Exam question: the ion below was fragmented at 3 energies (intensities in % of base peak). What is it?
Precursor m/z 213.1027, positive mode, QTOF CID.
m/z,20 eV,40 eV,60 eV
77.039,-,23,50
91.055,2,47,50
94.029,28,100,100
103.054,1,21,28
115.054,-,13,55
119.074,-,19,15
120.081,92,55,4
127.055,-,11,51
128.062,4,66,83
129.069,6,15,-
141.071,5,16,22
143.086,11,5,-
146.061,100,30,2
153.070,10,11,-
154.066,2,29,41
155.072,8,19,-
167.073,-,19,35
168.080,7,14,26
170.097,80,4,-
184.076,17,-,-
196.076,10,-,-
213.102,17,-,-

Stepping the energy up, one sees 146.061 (C9H8NO+) lose its lead to 94.029 (C5H4NO+).
Anyone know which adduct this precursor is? [M+H-CH3OH]+. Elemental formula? C14H16N2O2. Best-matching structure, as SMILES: COCc1cccc(CNC(=O)c2ccc[nH]2)c1.
